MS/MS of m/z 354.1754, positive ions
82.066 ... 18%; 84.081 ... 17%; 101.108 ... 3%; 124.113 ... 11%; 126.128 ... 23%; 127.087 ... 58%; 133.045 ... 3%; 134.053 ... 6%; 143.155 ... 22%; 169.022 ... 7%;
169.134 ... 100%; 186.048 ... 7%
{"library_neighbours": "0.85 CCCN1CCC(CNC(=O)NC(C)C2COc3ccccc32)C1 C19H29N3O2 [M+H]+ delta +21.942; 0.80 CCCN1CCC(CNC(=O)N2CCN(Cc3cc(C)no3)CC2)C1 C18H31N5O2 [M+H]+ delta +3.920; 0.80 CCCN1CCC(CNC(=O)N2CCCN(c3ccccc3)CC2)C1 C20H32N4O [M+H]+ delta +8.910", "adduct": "[M+H]+", "neutral_mass": "353.1670", "candidate_formulas": "C18H25ClFN3O (+3.1 ppm), C12H24FN5O6 (-8.3 ppm), C13H28N3O6P (-9.8 ppm); 45 CHNOPSFCl formulas within 10 ppm", "formula": "C18H25ClFN3O", "fragments": "169.134 C9H17N2O+, 143.155 C8H19N2+, 127.087 C6H11N2O+, 126.128 C8H16N+, 82.066 C5H8N+", "smiles": "CC(C)N1CCC(CNC(=O)NC2CC2c2c(F)cccc2Cl)C1", "instrument": "Bruker timsTOF Pro 2", "collision_energy": "40 eV", "ccs": "185.3"}
